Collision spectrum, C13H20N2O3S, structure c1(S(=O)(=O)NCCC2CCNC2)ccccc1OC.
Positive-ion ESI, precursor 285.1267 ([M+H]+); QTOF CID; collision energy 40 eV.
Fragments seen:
m/e = 77.040 79.055 95.050 96.082 98.097 123.045 171.012 268.101
Height = 0.86 0.37 0.12 0.16 1.00 0.30 0.66 0.08
Collision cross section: 163.0
